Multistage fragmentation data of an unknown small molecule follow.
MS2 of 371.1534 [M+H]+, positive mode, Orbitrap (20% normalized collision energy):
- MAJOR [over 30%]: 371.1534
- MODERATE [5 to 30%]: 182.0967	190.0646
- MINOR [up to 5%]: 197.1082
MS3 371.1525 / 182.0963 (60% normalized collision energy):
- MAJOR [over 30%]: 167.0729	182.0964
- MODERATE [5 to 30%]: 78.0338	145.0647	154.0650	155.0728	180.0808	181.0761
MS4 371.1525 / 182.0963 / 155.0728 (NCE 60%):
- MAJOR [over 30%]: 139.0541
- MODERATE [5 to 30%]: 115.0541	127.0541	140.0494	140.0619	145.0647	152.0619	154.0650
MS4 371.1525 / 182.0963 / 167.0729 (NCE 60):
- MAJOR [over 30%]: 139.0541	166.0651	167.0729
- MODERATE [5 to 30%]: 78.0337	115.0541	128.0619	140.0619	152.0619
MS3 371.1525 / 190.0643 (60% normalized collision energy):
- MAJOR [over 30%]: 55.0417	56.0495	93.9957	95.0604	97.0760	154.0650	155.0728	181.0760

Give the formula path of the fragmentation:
C19H23N4O2S+, minus C6H11N3O2S gives C13H12N+, minus C2H3 gives C11H9N+
C19H23N4O2S+, minus C6H11N3O2S gives C13H12N+, minus CH3 gives C12H9N+
C19H23N4O2S+, minus C13H11N gives C6H12N3O2S+
Formula: C19H22N4O2S
Smiles: Cc1cnn(C)c1S(=O)(=O)N(C)C(C)c1cccc(-c2ccncc2)c1
